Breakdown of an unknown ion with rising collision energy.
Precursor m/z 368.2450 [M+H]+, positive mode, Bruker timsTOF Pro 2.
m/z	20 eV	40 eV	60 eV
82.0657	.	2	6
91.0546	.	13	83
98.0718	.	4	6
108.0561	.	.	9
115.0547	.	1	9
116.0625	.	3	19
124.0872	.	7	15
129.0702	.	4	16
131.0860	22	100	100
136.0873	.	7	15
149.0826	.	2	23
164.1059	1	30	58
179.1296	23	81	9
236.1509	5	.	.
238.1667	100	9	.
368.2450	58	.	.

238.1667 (C11H20N5O+) rules the low-energy spectrum, and 131.0860 (C10H11+) rules the high-energy one.
fragments	238.1667 C11H20N5O+, 179.1296 C9H15N4+, 164.1059 C10H14NO+, 149.0826 C7H9N4+, 136.0873 C7H10N3+, 131.0860 C10H11+, 129.0702 C10H9+, 124.0872 C6H10N3+
formula	C21H29N5O
smiles	Cc1cc(N2CCN(CC(=O)N(C)C3CCCc4ccccc43)CC2)n[nH]1
